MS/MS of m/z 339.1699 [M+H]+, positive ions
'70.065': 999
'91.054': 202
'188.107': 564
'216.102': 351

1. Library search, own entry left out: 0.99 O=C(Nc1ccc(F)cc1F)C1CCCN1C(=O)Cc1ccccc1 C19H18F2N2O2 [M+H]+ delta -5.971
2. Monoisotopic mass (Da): 338.1630
3. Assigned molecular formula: C20H22N2O3
4. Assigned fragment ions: 216.102 C13H14NO2+, 188.107 C12H14NO+, 91.054 C7H7+, 70.065 C4H8N+
5. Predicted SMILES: Cc1ccc(NC(=O)C2CCCN2C(=O)Cc2ccccc2)c(O)c1
6. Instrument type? Orbitrap ID-X
7. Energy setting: stepped or merged NCE 15/20/60
